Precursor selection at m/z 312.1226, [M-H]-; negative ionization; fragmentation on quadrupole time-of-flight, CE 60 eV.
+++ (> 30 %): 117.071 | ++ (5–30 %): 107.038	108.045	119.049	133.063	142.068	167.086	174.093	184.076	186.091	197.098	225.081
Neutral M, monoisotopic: 313.1314
What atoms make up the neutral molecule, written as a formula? C18H19NO4
Identify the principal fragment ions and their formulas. 186.091 C12H12NO-, 174.093 C11H12NO-, 119.049 C8H7O-, 117.071 C9H9-, 107.038 C6H5NO-
Calc. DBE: 10
Connectivity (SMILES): Cc1oc(CN(C)C(=O)c2ccc3c(c2)CCC3)cc1C(=O)O
